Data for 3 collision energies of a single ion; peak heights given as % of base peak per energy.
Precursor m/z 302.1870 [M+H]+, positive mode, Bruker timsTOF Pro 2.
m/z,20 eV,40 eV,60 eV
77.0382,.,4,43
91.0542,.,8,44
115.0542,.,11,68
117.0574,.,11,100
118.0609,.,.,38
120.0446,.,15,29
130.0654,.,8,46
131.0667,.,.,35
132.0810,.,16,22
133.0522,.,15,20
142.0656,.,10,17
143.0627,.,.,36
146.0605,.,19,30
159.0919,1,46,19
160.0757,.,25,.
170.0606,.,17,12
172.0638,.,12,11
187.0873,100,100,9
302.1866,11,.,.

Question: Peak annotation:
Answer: 187.0873 C11H11N2O+; 172.0638 C10H8N2O+; 170.0606 C11H8NO+; 159.0919 C10H11N2+; 142.0656 C10H8N+; 91.0542 C7H7+; 77.0382 C6H5+
Question: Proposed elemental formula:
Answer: C17H23N3O2
Question: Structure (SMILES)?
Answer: CCC1(CNCc2ccnn2-c2ccccc2OC)COC1
Question: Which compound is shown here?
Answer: [(3-ethyloxetan-3-yl)methyl]({[1-(2-methoxyphenyl)-1H-pyrazol-5-yl]methyl})amine
